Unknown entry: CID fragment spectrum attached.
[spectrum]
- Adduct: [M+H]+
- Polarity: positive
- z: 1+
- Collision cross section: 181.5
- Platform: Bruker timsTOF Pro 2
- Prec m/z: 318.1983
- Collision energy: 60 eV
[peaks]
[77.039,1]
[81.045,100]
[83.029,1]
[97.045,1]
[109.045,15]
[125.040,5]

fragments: 125.040 C7H6FO+; 109.045 C7H6F+; 81.045 C4H5N2+
formula: C18H24FN3O
rdbe: 8
groups: secondary amine, benzene ring, pyrazole, aryl fluoride
smiles: n1(C(C)(C)C)cc(CNC2CCCOc3ccc(F)cc32)cn1
